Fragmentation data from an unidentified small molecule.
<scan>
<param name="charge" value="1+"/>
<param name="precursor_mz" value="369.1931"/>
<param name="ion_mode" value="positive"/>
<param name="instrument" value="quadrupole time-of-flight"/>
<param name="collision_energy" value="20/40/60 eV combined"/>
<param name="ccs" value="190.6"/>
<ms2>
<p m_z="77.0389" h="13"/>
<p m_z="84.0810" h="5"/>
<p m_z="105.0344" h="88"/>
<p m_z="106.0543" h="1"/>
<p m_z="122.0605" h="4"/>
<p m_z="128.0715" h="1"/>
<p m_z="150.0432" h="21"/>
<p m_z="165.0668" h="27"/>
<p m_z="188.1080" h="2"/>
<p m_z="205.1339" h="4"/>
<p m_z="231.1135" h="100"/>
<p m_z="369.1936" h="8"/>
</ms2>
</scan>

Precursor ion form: [M+H]+
What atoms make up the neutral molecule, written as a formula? C20H24N4O3
Moieties: amide, methoxy, urea, benzene ring, pyridine, piperidine
Report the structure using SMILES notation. COc1ncc(C)cc1NC(=O)N1CCC(NC(=O)c2ccccc2)CC1
